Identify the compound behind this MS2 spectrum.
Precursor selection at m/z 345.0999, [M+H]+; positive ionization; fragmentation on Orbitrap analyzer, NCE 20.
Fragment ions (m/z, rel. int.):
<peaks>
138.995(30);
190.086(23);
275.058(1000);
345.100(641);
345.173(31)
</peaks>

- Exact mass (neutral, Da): 344.0928
- Assign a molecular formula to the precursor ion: C18H18ClN2O3+
- Can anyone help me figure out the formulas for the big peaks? 275.058 C14H12ClN2O2+
- Determine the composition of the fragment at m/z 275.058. C14H12ClN2O2+
- Going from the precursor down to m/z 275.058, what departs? C4H6O
- Formula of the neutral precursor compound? C18H17ClN2O3
- Sum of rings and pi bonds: 11
- Substructure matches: amide; lactam; benzene ring; aryl chloride
- Identify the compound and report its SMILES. C1Oc2cc(NC(=O)c3cccc(Cl)c3)ccc2NC(=O)C1(C)C
